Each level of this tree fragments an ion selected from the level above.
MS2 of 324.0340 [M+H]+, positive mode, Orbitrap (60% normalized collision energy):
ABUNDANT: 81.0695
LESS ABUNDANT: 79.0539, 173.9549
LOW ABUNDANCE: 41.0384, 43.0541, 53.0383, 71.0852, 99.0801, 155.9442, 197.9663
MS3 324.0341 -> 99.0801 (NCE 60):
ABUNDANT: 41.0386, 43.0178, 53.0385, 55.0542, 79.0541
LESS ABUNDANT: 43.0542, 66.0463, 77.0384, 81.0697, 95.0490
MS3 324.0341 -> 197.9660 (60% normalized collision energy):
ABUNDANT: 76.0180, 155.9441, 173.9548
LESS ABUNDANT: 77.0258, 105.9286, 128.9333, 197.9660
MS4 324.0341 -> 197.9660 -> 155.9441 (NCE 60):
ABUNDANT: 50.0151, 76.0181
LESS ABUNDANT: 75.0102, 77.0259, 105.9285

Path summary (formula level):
C13H15BrN3O2+ -(C7H4BrN3O)-> C6H11O+
C13H15BrN3O2+ -(C7H10O2)-> C6H5BrN3+ -(CH2N2)-> C5H3BrN+
Q: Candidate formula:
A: C13H14BrN3O2
Q: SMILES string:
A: CC1(C)CCC(c2nc(-c3ccc(Br)cn3)no2)O1
